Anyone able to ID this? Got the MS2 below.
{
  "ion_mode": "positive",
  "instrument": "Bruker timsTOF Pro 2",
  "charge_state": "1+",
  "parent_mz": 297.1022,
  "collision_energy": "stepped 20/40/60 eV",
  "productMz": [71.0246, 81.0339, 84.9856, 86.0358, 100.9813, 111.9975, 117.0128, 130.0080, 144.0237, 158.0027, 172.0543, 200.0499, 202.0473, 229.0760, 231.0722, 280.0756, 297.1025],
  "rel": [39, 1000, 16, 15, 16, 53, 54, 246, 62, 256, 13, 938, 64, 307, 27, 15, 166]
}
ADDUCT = [M+H]+
NEUTRAL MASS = 296.0943
FORMULA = C12H16N4O3S
SMILES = CCCn1c(O)nnc1SCC(=O)NCc1ccco1
